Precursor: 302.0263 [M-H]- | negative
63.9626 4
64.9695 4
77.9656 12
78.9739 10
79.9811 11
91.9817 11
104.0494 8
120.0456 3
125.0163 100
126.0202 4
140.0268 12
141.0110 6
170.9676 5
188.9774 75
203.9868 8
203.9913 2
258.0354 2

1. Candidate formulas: C12H14ClNO4S (+1.2 ppm), C12H8F3NO5 (-6.2 ppm), C9H18ClNO4S2 (-9.9 ppm); 64 CHNOPSFCl formulas within 10 ppm
2. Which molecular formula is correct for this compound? C12H14ClNO4S
3. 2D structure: Cc1ccc(Cl)cc1S(=O)(=O)N1CCC(C(=O)O)C1
4. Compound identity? 1-(5-chloro-2-methylbenzenesulfonyl)pyrrolidine-3-carboxylic acid
5. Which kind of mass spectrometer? Bruker timsTOF Pro 2
6. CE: 60 eV
7. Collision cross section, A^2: 164.4
